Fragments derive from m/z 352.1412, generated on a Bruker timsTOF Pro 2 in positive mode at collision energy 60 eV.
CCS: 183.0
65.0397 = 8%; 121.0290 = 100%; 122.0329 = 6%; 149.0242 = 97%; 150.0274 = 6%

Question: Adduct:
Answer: [M+H]+
Question: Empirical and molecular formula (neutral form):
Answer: C18H17N5O3
Question: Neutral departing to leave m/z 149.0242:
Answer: C10H13N5
Question: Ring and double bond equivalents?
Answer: 13
Question: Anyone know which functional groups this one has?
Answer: amide, benzene ring
Question: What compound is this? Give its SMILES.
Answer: CC(C)n1nnnc1-c1ccccc1NC(=O)c1ccc2c(c1)OCO2
